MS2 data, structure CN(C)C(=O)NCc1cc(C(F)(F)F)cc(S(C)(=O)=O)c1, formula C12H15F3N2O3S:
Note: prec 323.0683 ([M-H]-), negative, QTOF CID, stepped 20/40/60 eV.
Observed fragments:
TALL, > 30 % | 160.014 223.005 [C8H6F3O2S-] 323.068 [C12H14F3N2O3S-]
MEDIUM, 5–30 % | 78.986 [CH3O2S-] 278.011 [C10H7F3NO3S-] 303.062 [C12H13F2N2O3S-]
SHORT, ≤ 5 % | 199.025 207.981 [C7H3F3O2S-] 212.018 224.077 250.016 [C9H7F3NO2S-] 259.107 280.063 288.039 [C11H10F2N2O3S-]
CCS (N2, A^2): 167.2
